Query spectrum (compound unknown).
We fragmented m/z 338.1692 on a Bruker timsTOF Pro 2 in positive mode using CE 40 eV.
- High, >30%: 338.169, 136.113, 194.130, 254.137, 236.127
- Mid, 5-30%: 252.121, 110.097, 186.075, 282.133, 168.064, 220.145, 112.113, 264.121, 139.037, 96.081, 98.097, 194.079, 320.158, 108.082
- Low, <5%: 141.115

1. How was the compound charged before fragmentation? [M+H]+
2. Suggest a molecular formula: C14H22F3N3O3
3. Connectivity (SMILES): Cc1noc(C2(C)CCN(CC(O)COCC(F)(F)F)CC2)n1
